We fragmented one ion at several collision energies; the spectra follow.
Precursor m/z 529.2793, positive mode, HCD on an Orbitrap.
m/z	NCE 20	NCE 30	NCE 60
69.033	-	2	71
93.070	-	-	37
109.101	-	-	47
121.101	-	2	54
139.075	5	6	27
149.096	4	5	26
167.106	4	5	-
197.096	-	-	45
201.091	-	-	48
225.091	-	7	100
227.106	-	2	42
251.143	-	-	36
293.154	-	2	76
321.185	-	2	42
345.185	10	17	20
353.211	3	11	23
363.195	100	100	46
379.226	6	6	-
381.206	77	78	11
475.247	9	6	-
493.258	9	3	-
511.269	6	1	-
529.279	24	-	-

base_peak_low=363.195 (C24H27O3+); base_peak_high=225.091 (C15H13O2+)
adduct: [M+H]+
fragments: 381.206 C24H29O4+; 363.195 C24H27O3+; 353.211 C23H29O3+; 345.185 C24H25O2+; 321.185 C22H25O2+; 293.154 C20H21O2+; 251.143 C18H19O+; 227.106 C15H15O2+
formula: C30H40O8
class: Steroids and steroid derivatives
name: Deacetyl ganoderic acid F
smiles: CC1(C)C(=O)CCC2(C)C3=C(C(=O)CC12)C1(C)C(=O)CC(C(C)CC(=O)CC(C)C(=O)O)C1(C)C(O)C3=O
